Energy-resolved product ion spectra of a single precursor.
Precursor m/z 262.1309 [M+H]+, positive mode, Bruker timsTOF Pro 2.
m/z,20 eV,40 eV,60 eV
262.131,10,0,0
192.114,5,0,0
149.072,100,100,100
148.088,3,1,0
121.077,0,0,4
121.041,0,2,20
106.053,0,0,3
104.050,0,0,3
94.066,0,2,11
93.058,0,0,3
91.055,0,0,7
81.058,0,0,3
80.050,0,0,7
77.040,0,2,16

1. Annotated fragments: 149.072 C8H9N2O+, 121.041 C6H5N2O+
2. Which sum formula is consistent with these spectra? C12H15N5O2
3. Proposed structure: CC(NC(=O)c1[nH]nc2c1CCCC2)c1ncon1
